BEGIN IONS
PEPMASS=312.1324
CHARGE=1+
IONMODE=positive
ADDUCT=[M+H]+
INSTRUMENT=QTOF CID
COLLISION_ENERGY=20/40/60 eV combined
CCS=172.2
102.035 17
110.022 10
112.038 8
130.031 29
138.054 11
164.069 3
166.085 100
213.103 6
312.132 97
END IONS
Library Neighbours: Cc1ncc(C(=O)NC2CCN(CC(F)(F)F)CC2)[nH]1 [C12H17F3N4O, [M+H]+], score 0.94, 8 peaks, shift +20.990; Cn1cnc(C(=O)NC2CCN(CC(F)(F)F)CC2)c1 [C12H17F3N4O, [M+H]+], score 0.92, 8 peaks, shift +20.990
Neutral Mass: 311.1245
Candidate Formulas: C10H14FN9O2 (-1.0 ppm), C12H17F4N3O2 (-1.8 ppm), C15H16F3N3O (+1.9 ppm); 36 CHNOPSFCl formulas within 10 ppm
Formula: C15H16F3N3O
Precursor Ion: C15H17F3N3O+
Fragments: 166.085 C7H11F3N+, 138.054 C5H7F3N+, 130.031 C8H4NO+, 112.038 C3H5F3N+, 110.022 C3H3F3N+
Smiles: C1(NC(=O)c2ccc(C#N)cc2)CCN(CC(F)(F)F)CC1
Name: 4-cyano-N-[1-(2,2,2-trifluoroethyl)piperidin-4-yl]benzamide
